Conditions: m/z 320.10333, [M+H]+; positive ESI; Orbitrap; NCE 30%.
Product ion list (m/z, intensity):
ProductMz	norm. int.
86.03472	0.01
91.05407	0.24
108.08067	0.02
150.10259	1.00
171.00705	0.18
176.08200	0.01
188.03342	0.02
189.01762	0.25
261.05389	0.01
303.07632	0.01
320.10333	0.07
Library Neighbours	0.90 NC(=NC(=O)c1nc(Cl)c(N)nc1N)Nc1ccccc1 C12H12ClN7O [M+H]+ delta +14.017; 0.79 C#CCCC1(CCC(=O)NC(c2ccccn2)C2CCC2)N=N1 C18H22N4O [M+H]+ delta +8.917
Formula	C13H14ClN7O
Precursor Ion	C13H15ClN7O+
Diagnostic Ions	91.05407 = benzyl/tropylium
Groups	amide; guanidine; benzene ring; aryl chloride
Name	Benzamil
Smiles	NC(=NCc1ccccc1)NC(=O)c1nc(Cl)c(N)nc1N
